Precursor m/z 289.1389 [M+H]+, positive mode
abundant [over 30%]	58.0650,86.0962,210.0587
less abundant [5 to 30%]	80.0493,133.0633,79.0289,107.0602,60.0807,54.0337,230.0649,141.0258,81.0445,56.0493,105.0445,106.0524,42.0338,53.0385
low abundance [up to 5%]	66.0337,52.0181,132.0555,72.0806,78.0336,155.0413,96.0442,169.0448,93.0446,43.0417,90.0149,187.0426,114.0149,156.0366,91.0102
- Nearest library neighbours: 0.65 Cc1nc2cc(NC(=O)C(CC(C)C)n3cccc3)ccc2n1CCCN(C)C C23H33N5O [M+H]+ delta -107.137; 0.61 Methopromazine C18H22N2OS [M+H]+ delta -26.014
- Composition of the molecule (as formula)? C11H15F3N6
- Elucidated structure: c1(NCCN(C)CC)ccc2nnc(C(F)(F)F)n2n1
- Instrument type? Orbitrap ID-X
- Which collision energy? NCE 60
